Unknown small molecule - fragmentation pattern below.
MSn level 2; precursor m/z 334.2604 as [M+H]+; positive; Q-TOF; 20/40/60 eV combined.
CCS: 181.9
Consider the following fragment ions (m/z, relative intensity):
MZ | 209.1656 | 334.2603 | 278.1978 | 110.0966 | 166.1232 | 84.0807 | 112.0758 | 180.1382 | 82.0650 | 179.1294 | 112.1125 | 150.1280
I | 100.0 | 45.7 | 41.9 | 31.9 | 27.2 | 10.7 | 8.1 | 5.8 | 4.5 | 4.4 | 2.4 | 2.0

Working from [M+H]+: M = 334.2604 - 1.0073 = 333.2531 Da.
Within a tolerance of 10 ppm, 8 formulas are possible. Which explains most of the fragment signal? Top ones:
C18H31N5O +0.8 ppm, 100%
C15H32FN5O2 -2.6 ppm, 24%
C16H36N3O2P -4.2 ppm, 35%
C15H35N5OS -9.3 ppm, 24%
Note: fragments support C18H31N5O best. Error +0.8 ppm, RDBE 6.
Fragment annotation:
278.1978 C14H24N5O+, loss of butene (C4H8)
209.1656 C12H21N2O+, loss of C6H11N3
166.1232 C10H16NO+, loss of C8H16N4
110.0966 C7H12N+, loss of C11H20N4O
84.0807 C5H10N+, loss of C13H22N4O; tetrahydropyridinium (piperidine type)
Suggested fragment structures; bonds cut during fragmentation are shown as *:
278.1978 *n1ncnc1CN1CCC(CN2CCCCC2=O)CC1
209.1656 *CN1CCC(CN2CCCCC2=O)CC1
110.0966 *CC1CCN(C*)CC1
84.0807 *C1CCN(*)CC1
Match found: C18H31N5O / CC(C)(C)n1ncnc1CN1CCC(CN2CCCCC2=O)CC1
